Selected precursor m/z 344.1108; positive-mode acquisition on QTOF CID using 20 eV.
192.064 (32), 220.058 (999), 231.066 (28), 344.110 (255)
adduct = [M+H]+
neutral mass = 343.1031
formula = C16H16F3NO4
smiles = COc1ccccc1OCc1ccc(C(=O)N(C)CC(F)(F)F)o1
